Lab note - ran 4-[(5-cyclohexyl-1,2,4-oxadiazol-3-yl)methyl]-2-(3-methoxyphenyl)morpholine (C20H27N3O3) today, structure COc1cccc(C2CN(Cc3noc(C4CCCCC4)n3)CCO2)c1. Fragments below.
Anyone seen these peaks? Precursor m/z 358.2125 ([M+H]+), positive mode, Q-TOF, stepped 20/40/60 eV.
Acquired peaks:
{206.1181, 100} = C12H16NO2+ / {358.2133, 24} = C20H28N3O3+ / {248.1399, 16} = C13H18N3O2+ / {121.0652, 14} = C8H9O+ / {176.1071, 12} = C11H14NO+ / {147.0749, 11} / {135.0803, 10} = C9H11O+ / {144.0625, 9} / {160.0760, 8} = C10H10NO+ / {161.0842, 7} = C10H11NO+ / {91.0546, 6} = C7H7+ / {146.0624, 6} / {133.0625, 5} / {231.1134, 5} = C13H15N2O2+ / {105.0701, 5} = C8H9+ / {134.0708, 4} = C7H8N3+ / {208.1355, 4} = C12H18NO2+ / {162.0907, 4} = C10H12NO+ / {132.0579, 4} = C7H6N3+ / {83.0858, 4} = C6H11+
